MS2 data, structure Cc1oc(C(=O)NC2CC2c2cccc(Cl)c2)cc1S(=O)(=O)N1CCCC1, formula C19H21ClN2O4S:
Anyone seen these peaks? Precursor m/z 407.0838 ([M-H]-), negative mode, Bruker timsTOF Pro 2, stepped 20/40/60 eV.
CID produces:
-----
65.003,41 "C4HO-";
80.027,173;
143.989,133;
192.023,1000 "C10H7ClNO-";
214.054,890 "C9H12NO3S-";
407.085,304 "C19H20ClN2O4S-"
-----
